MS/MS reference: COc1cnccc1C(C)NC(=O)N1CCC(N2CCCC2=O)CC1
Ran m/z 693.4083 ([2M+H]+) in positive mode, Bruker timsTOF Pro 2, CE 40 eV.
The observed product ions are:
136.0756 13 C8H10NO+
195.1135 11 C10H15N2O2+
347.2087 100 C18H27N4O3+
